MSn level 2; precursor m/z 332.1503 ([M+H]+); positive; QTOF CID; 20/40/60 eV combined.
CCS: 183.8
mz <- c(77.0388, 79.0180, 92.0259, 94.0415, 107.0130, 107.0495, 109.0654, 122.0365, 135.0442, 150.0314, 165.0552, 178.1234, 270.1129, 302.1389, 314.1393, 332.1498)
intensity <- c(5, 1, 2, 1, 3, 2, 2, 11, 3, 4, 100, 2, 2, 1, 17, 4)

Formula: C18H21NO5
Smiles: CCOc1ccc(NC(=O)c2ccc(OC)cc2OC)cc1CO
